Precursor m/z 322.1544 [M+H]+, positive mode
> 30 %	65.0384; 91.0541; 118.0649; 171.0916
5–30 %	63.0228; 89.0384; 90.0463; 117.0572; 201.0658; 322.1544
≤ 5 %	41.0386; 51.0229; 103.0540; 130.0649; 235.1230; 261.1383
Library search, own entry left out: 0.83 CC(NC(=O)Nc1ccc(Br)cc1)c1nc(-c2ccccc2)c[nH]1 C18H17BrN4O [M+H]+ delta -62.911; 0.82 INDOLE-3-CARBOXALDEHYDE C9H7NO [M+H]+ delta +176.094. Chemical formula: C19H19N3O2. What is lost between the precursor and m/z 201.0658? C8H11N. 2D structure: CC(NC(=O)OCc1ccccc1)c1ncc(-c2ccccc2)[nH]1. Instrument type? Orbitrap ID-X, MSn scans merged into one pseudo-MS2. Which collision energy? NCE 20/30/40/60 merged.
